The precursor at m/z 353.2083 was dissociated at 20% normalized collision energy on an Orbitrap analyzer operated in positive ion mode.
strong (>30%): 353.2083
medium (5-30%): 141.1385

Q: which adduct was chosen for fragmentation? [M+H]+
Empirical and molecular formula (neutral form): C19H24N6O
Top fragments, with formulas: 141.1385 C8H17N2+
functional_groups: tertiary amine, benzene ring, piperazine, pyrazole, pyrimidine
2D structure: CCN1CCN(Cc2nc3c(cnn3-c3ccccc3)c(=O)[nH]2)CC1C
